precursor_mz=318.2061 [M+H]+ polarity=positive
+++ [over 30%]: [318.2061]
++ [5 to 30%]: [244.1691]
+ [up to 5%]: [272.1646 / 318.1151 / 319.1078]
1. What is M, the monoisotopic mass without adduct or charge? 317.1991
2. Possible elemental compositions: C19H27NO3 (-0.9 ppm), C14H28ClN5O (+1.8 ppm), C13H28N5O2P (+2.4 ppm); 9 CHNOPSFCl formulas within 5 ppm
3. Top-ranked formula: C19H27NO3
4. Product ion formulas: 244.1691 C16H22NO+
5. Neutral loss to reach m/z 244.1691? C3H6O2
6. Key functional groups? ester, alcohol, tertiary amine, benzene ring, piperidine
7. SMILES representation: C1C(O)CCC2(C(=O)OCC)CN(Cc3ccccc3)CCC12
8. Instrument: Orbitrap ID-X
9. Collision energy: NCE 20%
